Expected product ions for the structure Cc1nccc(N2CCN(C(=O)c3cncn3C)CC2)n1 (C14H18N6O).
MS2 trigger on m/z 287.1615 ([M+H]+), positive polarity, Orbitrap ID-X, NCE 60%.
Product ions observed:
|M/Z|Rel. Int.|
|---:|---:|
|54.0336|6|
|68.0492|4|
|69.0444|2|
|70.0648|4|
|81.0444|20|
|83.0601|2|
|93.0445|2|
|95.0601|5|
|109.0394|100|
|109.0756|9|
|127.0500|13|
|136.0868|8|
|152.0817|2|
|178.0977|9|
|179.1292|2|
